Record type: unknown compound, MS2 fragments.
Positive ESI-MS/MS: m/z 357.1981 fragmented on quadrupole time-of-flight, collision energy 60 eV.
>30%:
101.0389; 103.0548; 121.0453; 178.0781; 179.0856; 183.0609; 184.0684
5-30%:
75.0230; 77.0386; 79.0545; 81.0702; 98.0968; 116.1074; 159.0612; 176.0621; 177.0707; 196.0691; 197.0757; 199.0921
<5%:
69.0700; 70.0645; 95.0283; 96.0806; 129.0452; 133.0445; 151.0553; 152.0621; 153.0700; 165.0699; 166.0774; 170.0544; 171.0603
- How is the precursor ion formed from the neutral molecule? [M+H]+
- What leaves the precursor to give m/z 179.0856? C7H15FN2O2
- Predicted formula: C21H25FN2O2
- Ring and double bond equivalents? 10
- In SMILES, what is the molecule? O=C(NC(Cc1ccccc1)c1ccccc1F)N1CCC(CO)CC1
- Molecule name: N-[1-(2-fluorophenyl)-2-phenylethyl]-4-(hydroxymethyl)piperidine-1-carboxamide
